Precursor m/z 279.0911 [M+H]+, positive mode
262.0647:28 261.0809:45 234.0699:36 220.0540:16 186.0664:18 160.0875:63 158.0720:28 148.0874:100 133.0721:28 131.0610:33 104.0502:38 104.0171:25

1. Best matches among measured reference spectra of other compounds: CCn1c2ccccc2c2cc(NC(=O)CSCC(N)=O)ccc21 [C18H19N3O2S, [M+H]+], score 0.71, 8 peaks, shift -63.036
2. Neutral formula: C12H14N4O2S
3. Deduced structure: Cc1ccc(NC(=O)CSCC(N)=O)c2[nH]ncc12
4. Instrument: Bruker timsTOF Pro 2
5. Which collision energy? 20/40/60 eV combined
6. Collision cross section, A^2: 223.7
